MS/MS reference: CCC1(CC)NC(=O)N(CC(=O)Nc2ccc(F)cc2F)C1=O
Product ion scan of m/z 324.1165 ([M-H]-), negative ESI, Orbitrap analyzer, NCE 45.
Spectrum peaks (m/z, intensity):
+++, > 30 %: [41.9980 [CNO-] / 136.0196 / 155.0817 [C7H11N2O2-]]
++, 5–30 %: [125.0349 [C5H5N2O2-] / 165.0460 / 169.0973 [C8H13N2O2-] / 280.0526 / 295.0763 [C13H11F2N3O3-]]
